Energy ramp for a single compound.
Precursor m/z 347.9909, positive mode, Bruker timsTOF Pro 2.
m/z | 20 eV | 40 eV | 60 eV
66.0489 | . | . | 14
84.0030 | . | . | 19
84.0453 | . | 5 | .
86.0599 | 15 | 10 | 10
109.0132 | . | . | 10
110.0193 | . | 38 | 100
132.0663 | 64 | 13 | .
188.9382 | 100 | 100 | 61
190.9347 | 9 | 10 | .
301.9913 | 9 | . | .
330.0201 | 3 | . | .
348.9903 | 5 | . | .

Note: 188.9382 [C6H6BrS+] is the top peak at low CE, replaced by 110.0193 [C6H6S+] once the energy is high.
{"adduct": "[M+H]+", "fragments": "188.9382 C6H6BrS+, 132.0663 C5H10NO3+, 110.0193 C6H6S+, 86.0599 C4H8NO+, 84.0030 C4H4S+", "formula": "C12H14BrNO4S", "smiles": "CC(C(=O)N1CCOCC1C(=O)O)c1ccc(Br)s1"}
